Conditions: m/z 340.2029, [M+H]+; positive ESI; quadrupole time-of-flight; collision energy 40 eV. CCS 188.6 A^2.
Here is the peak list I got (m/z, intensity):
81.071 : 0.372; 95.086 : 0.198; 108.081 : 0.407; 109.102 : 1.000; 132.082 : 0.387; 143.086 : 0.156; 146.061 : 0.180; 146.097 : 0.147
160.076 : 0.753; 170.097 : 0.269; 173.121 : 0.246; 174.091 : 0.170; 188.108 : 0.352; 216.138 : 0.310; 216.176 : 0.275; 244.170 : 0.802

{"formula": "C20H25N3O2", "groups": "amide, benzene ring, pyrimidine", "smiles": "CC(C)CC1(C(=O)Nc2cccc(Cn3cccnc3=O)c2)CCC1"}
